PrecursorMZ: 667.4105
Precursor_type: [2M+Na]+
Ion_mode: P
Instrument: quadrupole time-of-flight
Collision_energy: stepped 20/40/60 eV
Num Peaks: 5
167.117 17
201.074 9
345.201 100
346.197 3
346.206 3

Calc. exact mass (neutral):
322.2117
Which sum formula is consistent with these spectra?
C15H26N6O2
Predicted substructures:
tertiary amine, urea, morpholine, pyrazole
What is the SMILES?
CC1CN(CCNC(=O)Nc2cc3n(n2)CCN(C)C3)CCO1
